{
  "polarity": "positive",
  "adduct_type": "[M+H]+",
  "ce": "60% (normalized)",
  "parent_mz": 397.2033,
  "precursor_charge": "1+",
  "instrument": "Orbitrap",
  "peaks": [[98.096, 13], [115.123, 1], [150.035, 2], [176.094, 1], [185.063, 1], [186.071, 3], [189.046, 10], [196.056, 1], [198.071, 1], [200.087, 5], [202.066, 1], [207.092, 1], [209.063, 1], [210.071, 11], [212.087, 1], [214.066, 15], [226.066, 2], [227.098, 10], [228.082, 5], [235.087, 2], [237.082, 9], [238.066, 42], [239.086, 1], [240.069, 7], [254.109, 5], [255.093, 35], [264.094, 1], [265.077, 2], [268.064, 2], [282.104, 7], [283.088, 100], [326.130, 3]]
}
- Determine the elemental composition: C22H25FN4O2
- Major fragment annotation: 283.088 C16H12FN2O2+; 255.093 C15H12FN2O+; 240.069 C14H9FN2O+; 238.066 C15H9FNO+; 237.082 C15H10FN2+; 227.098 C14H12FN2+; 210.071 C14H9FN+; 98.096 C6H12N+
- Resolved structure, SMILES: Cc1[nH]c(C=C2C(=O)Nc3ccc(F)cc32)c(C)c1C(=O)NCCN1CCCC1
- Title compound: Toceranib
